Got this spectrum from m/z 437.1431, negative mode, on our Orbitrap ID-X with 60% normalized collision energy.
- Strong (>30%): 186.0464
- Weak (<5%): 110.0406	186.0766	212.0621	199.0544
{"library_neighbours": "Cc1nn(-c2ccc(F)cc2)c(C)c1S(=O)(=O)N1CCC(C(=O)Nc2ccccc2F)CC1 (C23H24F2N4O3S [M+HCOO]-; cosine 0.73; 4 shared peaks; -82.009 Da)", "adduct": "[M+HCOO]-", "candidate_formulas": "C22H18F2N4O (+0.1 ppm), C14H28ClF2N2O4P (+1.5 ppm), C9H26ClFN10S2 (-1.8 ppm), C11H27Cl2FN8S (+2.2 ppm), C25H17FN4 (+3.0 ppm); 71 CHNOPSFCl formulas within 5 ppm", "formula": "C22H18F2N4O", "precursor_ion": "C23H19F2N4O3-", "smiles": "N#Cc1cnc2ccc(F)cc2c1N1CCC(C(=O)Nc2ccc(F)cc2)CC1"}
